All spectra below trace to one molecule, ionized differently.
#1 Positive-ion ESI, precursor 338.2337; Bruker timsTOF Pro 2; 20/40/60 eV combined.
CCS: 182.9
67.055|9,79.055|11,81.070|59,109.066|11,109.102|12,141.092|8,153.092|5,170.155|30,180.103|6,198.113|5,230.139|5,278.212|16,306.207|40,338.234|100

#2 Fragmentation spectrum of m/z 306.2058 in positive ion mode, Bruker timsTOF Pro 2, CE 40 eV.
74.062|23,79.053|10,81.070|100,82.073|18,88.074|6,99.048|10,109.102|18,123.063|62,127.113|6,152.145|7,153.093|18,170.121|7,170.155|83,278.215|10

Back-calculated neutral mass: 337.2264 from 338.2337 as [M+H]+; 337.2247 from 306.2058 as [M+H-CH3OH]+.
1. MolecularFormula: C19H31NO4
2. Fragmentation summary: from the [M+H-CH3OH]+ precursor, 170.155 C10H20NO+; 153.093 C9H13O2+; 109.102 C8H13+; 81.070 C6H9+; 74.062 C3H8NO+
3. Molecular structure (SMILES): COC(=O)C1CCC(C(=O)N2CCOC3(CCCCCC3)C2)CC1
